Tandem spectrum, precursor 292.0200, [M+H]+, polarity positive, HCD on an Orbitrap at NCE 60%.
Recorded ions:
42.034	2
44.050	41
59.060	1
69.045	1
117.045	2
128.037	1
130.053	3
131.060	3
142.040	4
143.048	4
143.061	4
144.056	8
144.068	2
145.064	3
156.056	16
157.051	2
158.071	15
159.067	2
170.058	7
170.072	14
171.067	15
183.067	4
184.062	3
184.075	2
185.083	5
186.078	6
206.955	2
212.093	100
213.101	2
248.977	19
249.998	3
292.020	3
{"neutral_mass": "291.0120", "formula": "C11H10BrN5", "fragments": "248.977 C9H6BrN4+, 212.093 C11H10N5+, 44.050 C2H6N+", "rdbe": "9", "smiles": "Brc1c(NC2=NCCN2)ccc2nccnc12", "name": "brimonidine"}
